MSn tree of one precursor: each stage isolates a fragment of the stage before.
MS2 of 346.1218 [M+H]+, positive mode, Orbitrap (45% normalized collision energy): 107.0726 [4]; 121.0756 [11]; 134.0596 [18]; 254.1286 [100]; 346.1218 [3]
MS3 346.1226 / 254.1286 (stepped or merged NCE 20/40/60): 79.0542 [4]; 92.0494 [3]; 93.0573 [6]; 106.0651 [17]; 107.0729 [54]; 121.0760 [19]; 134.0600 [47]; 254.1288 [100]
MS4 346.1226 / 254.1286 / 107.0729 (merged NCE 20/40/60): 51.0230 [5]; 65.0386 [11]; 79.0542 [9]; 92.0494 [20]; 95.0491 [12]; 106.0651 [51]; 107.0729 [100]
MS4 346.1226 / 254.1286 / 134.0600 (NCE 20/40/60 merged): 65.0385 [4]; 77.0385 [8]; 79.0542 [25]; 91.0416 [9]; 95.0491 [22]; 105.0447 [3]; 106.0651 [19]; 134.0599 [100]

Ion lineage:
C17H20N3O3S+, minus C2H4O2S gives C15H16N3O+, minus C8H7N2O gives C7H9N+
C17H20N3O3S+, minus C2H4O2S gives C15H16N3O+, minus C7H8N2 gives C8H8NO+
Proposed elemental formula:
C17H19N3O3S
In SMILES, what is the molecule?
Cc1ccc(CC(=O)Nc2cccc(N3CCCS3(=O)=O)c2)cn1
